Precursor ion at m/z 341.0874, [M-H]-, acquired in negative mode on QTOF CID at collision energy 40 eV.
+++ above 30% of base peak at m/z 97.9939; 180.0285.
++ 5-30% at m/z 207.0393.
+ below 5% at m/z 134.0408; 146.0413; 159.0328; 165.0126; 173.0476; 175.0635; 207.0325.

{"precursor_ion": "C17H14FN4OS-", "formula": "C17H15FN4OS", "smiles": "O=C(NCc1ccccn1)Nc1ncc(Cc2cccc(F)c2)s1", "name": "3-{5-[(3-fluorophenyl)methyl]-1,3-thiazol-2-yl}-1-[(pyridin-2-yl)methyl]urea"}
